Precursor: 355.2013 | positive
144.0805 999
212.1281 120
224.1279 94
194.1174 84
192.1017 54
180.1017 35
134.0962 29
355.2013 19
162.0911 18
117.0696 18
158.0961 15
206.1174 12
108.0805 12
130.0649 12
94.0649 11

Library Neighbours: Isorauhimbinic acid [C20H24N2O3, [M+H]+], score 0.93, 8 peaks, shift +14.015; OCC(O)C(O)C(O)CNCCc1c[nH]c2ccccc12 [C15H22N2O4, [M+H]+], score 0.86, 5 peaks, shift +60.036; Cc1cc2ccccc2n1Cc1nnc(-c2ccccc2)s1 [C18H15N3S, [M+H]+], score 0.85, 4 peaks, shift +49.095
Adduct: [M+H]+
Neutral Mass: 354.1943
Formula: C21H26N2O3
Precursor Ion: C21H27N2O3+
Fragments: 224.1279 C12H18NO3+, 212.1281 C11H18NO3+, 144.0805 C10H10N+
Smiles: COC(=O)C1C(O)CCC2CN3CCc4c([nH]c5ccccc45)C3CC21
Reported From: Catharanthus roseus, Rauvolfia serpentina, Uncaria callophylla, Catharanthus lanceus and 34 more
Instrument: Orbitrap ID-X
Collision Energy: NCE 45%
